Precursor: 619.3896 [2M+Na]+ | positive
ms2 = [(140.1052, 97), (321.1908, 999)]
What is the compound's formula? C14H26N4O3
Formula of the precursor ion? C28H52N8NaO6+
Structure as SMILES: CCN(CC(C)(C)O)C(=O)NCc1noc(C(C)(C)C)n1
Name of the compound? 1-[(5-tert-butyl-1,2,4-oxadiazol-3-yl)methyl]-3-ethyl-3-(2-hydroxy-2-methylpropyl)urea
MS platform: Bruker timsTOF Pro 2
CE: 40 eV
CCS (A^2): 252.5
